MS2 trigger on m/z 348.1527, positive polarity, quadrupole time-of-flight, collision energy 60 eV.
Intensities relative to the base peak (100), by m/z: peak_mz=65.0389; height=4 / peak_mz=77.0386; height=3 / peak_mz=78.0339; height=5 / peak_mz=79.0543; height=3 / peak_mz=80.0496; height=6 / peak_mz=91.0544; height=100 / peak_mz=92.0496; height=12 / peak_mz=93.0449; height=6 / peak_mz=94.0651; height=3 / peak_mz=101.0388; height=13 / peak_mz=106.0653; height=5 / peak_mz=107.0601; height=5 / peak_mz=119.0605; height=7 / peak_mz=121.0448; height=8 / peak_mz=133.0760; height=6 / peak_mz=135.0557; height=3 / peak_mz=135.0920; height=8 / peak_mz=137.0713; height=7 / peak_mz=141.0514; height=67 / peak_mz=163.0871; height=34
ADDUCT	[M+H]+
NEUTRAL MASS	347.1445
PRECURSOR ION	C18H20F2N3O2+
FRAGMENTS	163.0871 C9H11N2O+; 141.0514 C8H7F2+; 91.0544 C7H7+
DIAGNOSTIC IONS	91.0544 = benzyl/tropylium
FORMULA	C18H19F2N3O2
RDBE	10
GROUPS	amide; aniline nitrogen; benzene ring; pyridine; morpholine
NAME	N-{[4-(difluoromethyl)phenyl]methyl}-4-(morpholin-4-yl)pyridine-2-carboxamide
SMILES	O=C(NCc1ccc(C(F)F)cc1)c1cc(N2CCOCC2)ccn1
